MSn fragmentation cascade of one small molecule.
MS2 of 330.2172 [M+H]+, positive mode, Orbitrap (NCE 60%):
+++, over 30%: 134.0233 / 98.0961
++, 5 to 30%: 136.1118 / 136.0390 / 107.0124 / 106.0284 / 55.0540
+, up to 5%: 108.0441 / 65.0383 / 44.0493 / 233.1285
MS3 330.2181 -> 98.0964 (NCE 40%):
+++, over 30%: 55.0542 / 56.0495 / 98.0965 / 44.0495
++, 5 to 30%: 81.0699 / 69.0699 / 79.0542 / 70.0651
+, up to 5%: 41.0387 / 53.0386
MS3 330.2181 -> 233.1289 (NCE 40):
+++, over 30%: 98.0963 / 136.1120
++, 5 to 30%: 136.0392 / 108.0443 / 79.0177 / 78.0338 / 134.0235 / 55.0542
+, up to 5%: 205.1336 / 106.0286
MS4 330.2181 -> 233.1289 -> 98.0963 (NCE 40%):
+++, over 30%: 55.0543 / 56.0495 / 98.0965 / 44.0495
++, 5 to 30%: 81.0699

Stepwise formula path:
C19H28N3O2+ -(C13H16N2O2)-> C6H12N+
C19H28N3O2+ -(C6H11N)-> C13H17N2O2+ -(C7H5NO2)-> C6H12N+
{"formula": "C19H27N3O2", "smiles": "O=C(c1cncc(C(=O)N2CCCCCC2)c1)N1CCCCCC1"}
